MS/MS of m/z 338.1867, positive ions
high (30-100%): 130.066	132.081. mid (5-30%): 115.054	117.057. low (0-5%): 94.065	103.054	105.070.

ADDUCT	[M+H]+
NEUTRAL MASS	337.1790
FORMULA	C20H23N3O2
FRAGMENTS	132.081 C9H10N+; 130.066 C9H8N+; 117.057 C8H7N+; 115.054 C9H7+; 105.070 C8H9+
GROUPS	amide, benzene ring, pyridine
SMILES	N1(C(C)=O)Cc2ccccc2CC1C(=O)N(C)CCc1ccccn1
INSTRUMENT	Bruker timsTOF Pro 2
COLLISION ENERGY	60 eV
CCS	177.1
